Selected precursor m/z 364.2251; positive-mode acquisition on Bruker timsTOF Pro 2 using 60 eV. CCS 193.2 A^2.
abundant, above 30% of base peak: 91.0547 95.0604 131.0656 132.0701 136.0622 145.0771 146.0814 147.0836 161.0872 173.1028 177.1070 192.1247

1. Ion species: [M+H]+
2. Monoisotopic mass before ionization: 363.2171
3. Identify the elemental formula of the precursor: C20H26N7+
4. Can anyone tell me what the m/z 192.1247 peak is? C9H14N5+
5. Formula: C20H25N7
6. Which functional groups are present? aniline nitrogen; pyrrolidine; pyrazole
7. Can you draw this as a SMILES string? c1cnn(C)c1C1=CC2CCC(C1)N2c1ccc2nnc(C(C)(C)C)n2n1
